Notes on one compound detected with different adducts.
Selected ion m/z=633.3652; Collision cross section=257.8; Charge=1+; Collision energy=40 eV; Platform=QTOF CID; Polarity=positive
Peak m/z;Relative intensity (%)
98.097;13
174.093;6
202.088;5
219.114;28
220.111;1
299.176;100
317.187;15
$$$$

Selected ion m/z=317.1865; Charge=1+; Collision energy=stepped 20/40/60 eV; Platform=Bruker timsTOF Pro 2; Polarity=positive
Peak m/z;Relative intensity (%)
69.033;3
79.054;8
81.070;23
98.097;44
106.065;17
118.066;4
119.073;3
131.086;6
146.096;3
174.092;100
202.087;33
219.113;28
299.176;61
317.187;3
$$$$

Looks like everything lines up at 316.1790 from 633.3652 as [2M+H]+; 316.1792 from 317.1865 as [M+H]+ neutral.
Based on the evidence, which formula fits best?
C18H24N2O3
Label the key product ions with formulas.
from the [M+H]+ precursor, 299.176 C18H23N2O2+; 219.113 C12H15N2O2+; 202.087 C12H12NO2+; 174.092 C11H12NO+; 98.097 C6H12N+
Canonical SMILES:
O=C(Cc1ccc(N2CCCC2=O)cc1)NC1CCC(O)CC1
